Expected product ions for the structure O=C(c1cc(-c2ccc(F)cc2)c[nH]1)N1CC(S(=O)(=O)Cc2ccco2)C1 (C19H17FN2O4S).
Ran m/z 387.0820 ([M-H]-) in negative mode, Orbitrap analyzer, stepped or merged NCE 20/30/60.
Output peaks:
strong (>30%): 63.9617 160.0555 215.0608 243.0919 307.0537 [C17H11N2O2S-]
medium (5-30%): 41.9979 [CNO-] 144.9953 387.0795
